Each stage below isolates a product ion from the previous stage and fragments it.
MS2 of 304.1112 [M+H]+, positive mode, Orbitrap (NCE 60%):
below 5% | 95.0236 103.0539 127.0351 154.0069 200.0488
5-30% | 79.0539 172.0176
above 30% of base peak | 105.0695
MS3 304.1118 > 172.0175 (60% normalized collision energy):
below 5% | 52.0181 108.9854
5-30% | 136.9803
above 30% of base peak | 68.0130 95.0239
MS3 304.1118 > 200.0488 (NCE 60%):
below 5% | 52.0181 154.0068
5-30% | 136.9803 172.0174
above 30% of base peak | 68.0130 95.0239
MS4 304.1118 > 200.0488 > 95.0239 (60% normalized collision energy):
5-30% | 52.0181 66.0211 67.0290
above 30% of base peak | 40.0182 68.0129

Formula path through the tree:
C15H18N3O2S+ -(C10H12)-> C5H6N3O2S+
C15H18N3O2S+ -(C8H8)-> C7H10N3O2S+
Give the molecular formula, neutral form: C15H17N3O2S. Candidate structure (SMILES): CCOC(=O)c1cnc(SCc2ccc(C)cc2)nc1N.
